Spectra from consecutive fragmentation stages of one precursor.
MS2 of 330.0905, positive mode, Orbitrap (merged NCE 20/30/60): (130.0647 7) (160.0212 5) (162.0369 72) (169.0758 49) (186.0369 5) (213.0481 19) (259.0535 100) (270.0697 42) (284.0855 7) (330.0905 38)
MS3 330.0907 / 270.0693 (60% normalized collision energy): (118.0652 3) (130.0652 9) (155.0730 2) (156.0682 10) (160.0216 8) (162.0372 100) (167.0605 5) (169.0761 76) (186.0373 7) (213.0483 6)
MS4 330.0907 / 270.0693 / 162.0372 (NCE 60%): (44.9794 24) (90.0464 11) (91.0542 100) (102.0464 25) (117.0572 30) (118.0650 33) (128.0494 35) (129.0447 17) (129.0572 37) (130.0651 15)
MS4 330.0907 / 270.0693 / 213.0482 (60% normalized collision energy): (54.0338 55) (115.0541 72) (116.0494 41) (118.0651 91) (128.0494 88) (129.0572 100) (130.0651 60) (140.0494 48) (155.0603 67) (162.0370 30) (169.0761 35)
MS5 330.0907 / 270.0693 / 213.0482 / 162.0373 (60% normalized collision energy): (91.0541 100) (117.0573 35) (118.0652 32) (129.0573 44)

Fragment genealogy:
C16H16N3O3S+, minus C2H4O2 gives C14H12N3OS+, minus C2H3NO gives C12H9N2S+, minus C3HN gives C9H8NS+
Q: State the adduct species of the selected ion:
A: [M+H]+
Q: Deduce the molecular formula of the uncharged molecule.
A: C16H15N3O3S
Q: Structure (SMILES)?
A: COC(=O)CNC(=O)c1csc(-c2cc3ccccc3n2C)n1
